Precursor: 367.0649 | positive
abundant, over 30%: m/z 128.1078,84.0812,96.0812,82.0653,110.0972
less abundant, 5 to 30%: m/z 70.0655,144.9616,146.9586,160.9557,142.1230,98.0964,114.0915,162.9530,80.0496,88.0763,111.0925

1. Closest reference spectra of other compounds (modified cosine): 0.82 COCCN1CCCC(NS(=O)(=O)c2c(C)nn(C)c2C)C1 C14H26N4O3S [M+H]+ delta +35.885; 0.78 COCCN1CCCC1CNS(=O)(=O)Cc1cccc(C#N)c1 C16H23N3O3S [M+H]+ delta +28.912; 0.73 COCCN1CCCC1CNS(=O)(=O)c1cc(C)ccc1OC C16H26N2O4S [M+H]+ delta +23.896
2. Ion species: [M+H]+
3. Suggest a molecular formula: C14H20Cl2N2O3S
4. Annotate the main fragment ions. 128.1078 C7H14NO+, 110.0972 C7H12N+, 96.0812 C6H10N+, 84.0812 C5H10N+, 82.0653 C5H8N+
5. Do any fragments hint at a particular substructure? 70.0655 = pyrrolinium (proline/pyrrolidine immonium)
6. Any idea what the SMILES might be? c1ccc(Cl)c(S(=O)(=O)NCC2CCCN2CCOC)c1Cl
7. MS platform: Bruker timsTOF Pro 2
8. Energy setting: 60 eV
9. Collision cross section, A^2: 173.6
